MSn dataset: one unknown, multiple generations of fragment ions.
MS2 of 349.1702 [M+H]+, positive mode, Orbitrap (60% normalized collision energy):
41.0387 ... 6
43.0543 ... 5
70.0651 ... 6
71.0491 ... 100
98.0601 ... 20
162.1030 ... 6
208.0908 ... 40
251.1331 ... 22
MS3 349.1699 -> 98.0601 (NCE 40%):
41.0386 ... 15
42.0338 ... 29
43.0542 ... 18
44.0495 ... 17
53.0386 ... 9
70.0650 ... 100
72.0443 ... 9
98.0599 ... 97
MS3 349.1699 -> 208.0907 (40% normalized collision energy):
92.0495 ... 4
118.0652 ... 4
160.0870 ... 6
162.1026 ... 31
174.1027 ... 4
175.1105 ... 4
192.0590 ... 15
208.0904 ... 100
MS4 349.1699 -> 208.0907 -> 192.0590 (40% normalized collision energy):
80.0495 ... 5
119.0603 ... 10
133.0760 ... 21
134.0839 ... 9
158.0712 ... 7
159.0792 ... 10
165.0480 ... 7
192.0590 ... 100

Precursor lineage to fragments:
C17H25N4O2S+ -(C12H17N3OS)-> C5H8NO+
C17H25N4O2S+ -(C7H11NO2)-> C10H14N3S+ -(CH4)-> C9H10N3S+
Give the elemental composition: C17H24N4O2S. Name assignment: 4-cyclopropyl-2-(methylsulfanyl)-6-[4-(oxolane-2-carbonyl)piperazin-1-yl]pyrimidine. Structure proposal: CSc1nc(C2CC2)cc(N2CCN(C(=O)C3CCCO3)CC2)n1.
